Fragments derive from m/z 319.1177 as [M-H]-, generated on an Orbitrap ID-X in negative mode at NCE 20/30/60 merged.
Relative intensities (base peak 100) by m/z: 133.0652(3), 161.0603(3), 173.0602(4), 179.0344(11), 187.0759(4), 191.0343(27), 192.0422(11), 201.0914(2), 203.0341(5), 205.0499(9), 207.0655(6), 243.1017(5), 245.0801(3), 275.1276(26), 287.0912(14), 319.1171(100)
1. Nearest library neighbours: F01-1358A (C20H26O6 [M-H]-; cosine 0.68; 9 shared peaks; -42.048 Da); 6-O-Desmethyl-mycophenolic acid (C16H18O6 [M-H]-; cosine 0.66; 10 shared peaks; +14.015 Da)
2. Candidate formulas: C10H23ClF2N4OS (+0.2 ppm), C9H23F2N4O2PS (+0.7 ppm), C13H24F4S2 (-1.8 ppm), C17H20O6 (-3.2 ppm); 24 CHNOPSFCl formulas within 5 ppm
3. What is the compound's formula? C17H20O6
4. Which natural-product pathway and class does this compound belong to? Polyketides; Cyclic polyketides; Phthalide derivatives
5. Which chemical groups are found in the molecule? carboxylic acid, lactone, phenol, methoxy, benzene ring
6. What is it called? mycophenolic acid
7. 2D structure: COc1c(C)c2c(c(O)c1CC=C(C)CCC(=O)O)C(=O)OC2
